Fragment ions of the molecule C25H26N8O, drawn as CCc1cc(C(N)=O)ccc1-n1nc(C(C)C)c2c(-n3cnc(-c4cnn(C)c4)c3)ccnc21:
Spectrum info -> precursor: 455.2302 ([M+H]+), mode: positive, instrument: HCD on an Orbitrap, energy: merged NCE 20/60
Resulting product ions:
# High [30-100%]
455.231 [C25H27N8O+]
# Mid [5-30%]
95.060 105.045 122.071 149.082 [C7H9N4+] 277.109 [C16H13N4O+] 439.200 [C24H23N8O+]
# Low [0-5%]
68.049 81.045 [C4H5N2+] 234.103 239.089 249.078 263.093 [C15H11N4O+] 264.101 291.125 [C17H15N4O+] 396.158 [C22H18N7O+]
